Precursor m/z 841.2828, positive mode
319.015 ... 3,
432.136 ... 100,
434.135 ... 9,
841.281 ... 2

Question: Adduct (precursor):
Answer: [2M+Na]+
Question: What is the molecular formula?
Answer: C22H23N3O3S
Question: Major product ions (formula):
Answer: 319.015 C15H8N2NaO3S+
Question: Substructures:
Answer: amide; benzene ring; piperidine; thiophene
Question: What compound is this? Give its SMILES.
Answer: c1csc(-c2ocnc2C(=O)Nc2ccccc2C(=O)N2CC(C)CC(C)C2)c1
Question: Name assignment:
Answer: N-[2-(3,5-dimethylpiperidine-1-carbonyl)phenyl]-5-(thiophen-2-yl)-1,3-oxazole-4-carboxamide
Question: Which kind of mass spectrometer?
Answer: Bruker timsTOF Pro 2
Question: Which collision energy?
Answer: 20/40/60 eV combined
Question: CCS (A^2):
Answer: 278.4
